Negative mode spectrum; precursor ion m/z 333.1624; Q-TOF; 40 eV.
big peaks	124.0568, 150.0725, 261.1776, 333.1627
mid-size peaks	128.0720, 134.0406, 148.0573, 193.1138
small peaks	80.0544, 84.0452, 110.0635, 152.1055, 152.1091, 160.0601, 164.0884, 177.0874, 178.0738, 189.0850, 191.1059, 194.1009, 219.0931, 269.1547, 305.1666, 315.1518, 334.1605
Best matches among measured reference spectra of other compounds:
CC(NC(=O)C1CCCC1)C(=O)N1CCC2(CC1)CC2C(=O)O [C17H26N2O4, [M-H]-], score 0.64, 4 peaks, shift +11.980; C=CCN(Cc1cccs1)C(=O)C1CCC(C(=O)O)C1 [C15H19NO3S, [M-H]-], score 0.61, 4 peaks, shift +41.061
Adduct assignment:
[M-H]-
Chemical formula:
C18H23FN2O3
Structure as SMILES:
C1CC(N2CCCC(C(=O)O)C2)C(=O)N(c2ccc(F)cc2C)C1
